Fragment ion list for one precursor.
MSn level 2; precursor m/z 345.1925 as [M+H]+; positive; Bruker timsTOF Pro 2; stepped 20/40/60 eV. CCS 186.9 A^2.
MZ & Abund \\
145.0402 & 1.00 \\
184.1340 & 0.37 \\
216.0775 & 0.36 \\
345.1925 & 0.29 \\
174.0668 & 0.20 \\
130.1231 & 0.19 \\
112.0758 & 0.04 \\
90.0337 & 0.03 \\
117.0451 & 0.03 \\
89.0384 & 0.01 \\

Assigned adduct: [M+H]+. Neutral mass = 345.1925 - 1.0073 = 344.1852 Da.
formula_candidates=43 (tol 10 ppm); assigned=C18H24N4O3; error=+1.1 ppm; rdbe=9
Fragments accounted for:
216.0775 C11H10N3O2+, loss of C7H15NO
184.1340 C10H18NO2+, loss of C8H7N3O
174.0668 C9H8N3O+, loss of C9H17NO2
145.0402 C8H5N2O+, loss of C10H20N2O2
130.1231 C7H16NO+, loss of C11H9N3O2
Match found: C18H24N4O3 / CCN(CC1CCOC1)C(=O)CCNC(=O)c1[nH]nc2ccccc12
